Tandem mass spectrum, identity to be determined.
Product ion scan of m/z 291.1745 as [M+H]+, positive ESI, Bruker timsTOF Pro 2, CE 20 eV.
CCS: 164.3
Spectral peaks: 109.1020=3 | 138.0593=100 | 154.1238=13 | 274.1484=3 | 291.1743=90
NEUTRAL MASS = 290.1664
PRECURSOR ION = C13H27N2O3S+
FRAGMENTS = 274.1484 C13H24NO3S+; 154.1238 C9H16NO+; 138.0593 C4H12NO2S+
NEUTRAL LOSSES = H3N (ammonia) to 274.1484
FORMULA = C13H26N2O3S
RDBE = 2
GROUPS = amide, sulfone, primary amine
SMILES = CN(CCS(C)(=O)=O)C(=O)C1CCCCCCC1N
